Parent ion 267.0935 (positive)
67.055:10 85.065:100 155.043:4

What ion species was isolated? [M+H]+
Calc. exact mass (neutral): 266.0867
Candidate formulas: C13H12F2N2O2 (-1.7 ppm), C8H10N8O3 (-5.1 ppm), C8H15F5N2S (-5.2 ppm), C11H14N4O2S (+9.3 ppm); 26 CHNOPSFCl formulas within 10 ppm
Assigned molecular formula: C13H12F2N2O2
Parent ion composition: C13H13F2N2O2+
Rings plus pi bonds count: 8
Resolved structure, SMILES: Fc1ccc(-c2noc(C3CCCCO3)n2)cc1F
Which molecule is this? 3-(3,4-difluorophenyl)-5-(oxan-2-yl)-1,2,4-oxadiazole
Which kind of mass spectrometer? Bruker timsTOF Pro 2
Energy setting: 20 eV
Collision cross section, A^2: 156.5
